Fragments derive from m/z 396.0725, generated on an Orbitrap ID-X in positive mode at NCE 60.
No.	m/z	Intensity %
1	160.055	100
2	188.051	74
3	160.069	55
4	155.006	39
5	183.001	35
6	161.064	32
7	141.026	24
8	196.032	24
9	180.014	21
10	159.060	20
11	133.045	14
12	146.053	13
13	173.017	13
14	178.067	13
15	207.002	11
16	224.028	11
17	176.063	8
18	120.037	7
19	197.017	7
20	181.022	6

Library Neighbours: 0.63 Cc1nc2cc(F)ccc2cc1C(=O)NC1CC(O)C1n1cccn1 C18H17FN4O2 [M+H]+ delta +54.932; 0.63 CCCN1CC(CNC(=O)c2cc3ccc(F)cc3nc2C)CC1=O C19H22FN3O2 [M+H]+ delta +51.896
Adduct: [M+H]+
Candidate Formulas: C18H13ClF3N3O2 (+1.0 ppm), C14H23ClN3O2PS2 (-1.4 ppm), C12H23ClFNO6S2 (+3.3 ppm), C12H24Cl2NO7P (-3.8 ppm); 93 CHNOPSFCl formulas within 5 ppm
Formula: C18H13ClF3N3O2
Class: Pyrimidines and pyrimidine derivatives
Smiles: C1(c2ccc(F)cc2Cl)N=C(c2ncc(F)cc2F)NC(C)=C1C(=O)OC
Name: Bay 41-4109 racemate
